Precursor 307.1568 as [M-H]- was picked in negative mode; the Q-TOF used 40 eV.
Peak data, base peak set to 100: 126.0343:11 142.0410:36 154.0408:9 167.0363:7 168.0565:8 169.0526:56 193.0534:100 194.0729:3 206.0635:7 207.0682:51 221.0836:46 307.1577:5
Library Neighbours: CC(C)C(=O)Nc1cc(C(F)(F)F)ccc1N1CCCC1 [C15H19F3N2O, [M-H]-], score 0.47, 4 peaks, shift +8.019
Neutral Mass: 308.1637
Candidate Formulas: C15H29FOS2 (-1.0 ppm), C18H20N4O (+1.2 ppm), C10H21F5N4O (+1.7 ppm), C8H18F2N10O (+2.5 ppm); 24 CHNOPSFCl formulas within 10 ppm
Formula: C18H20N4O
Fragments: 221.0836 C13H9N4-, 207.0682 C12H7N4-, 193.0534 C11H5N4-, 169.0526 C9H5N4-, 142.0410 C8H4N3-
Smiles: N#Cc1nnc2ccccc2c1NC(C1CC1)C(CO)C1CC1
Name: 4-[(1,2-dicyclopropyl-3-hydroxypropyl)amino]cinnoline-3-carbonitrile
